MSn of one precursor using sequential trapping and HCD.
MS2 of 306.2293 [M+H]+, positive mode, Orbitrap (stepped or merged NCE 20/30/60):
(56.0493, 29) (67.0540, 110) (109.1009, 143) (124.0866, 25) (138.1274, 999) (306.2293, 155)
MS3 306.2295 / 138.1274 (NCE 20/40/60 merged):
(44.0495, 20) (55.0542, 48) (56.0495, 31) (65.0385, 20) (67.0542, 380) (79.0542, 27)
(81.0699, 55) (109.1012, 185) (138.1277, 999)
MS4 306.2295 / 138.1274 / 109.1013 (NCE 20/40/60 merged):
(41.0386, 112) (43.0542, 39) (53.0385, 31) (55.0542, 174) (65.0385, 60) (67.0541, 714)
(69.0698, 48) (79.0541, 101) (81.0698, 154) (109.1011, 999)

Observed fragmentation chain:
C16H28N5O+, minus C7H12N4O gives C9H16N+, minus CH3N gives C8H13+
Question: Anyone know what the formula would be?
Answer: C16H27N5O
Question: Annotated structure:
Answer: CCn1nc(C)c(CNC(=O)C2NCCC3CCCCC32)n1
Question: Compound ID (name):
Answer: N-[(2-ethyl-5-methyl-2H-1,2,3-triazol-4-yl)methyl]-decahydroisoquinoline-1-carboxamide
